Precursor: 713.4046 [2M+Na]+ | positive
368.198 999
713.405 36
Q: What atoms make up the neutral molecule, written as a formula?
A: C16H31N3O3S
Q: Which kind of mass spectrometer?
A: Bruker timsTOF Pro 2
Q: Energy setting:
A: 20 eV
Q: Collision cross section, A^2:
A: 271.6
